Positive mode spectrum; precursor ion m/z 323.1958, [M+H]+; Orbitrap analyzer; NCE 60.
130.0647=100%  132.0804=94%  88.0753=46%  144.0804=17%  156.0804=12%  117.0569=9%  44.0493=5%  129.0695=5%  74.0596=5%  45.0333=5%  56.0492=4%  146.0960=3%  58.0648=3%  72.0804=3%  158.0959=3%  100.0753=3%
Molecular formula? C17H26N2O4. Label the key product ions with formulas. 156.0804 C11H10N+, 144.0804 C10H10N+, 132.0804 C9H10N+, 130.0647 C9H8N+, 129.0695 C10H9+, 117.0569 C8H7N+, 88.0753 C4H10NO+, 44.0493 C2H6N+. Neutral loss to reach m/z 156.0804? C6H17NO4. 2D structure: COCC(O)CN(CCO)CC(O)Cn1ccc2ccccc21. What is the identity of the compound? 1-[(2-HYDROXY-3-METHOXYPROPYL)(2-HYDROXYETHYL)AMINO]-3-(1H-INDOL-1-YL)PROPAN-2-OL.
